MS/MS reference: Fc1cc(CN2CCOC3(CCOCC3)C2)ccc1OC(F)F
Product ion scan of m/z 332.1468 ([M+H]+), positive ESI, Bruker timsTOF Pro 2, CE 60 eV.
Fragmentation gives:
{125.040, 100}
{105.034, 6}
{77.039, 7}
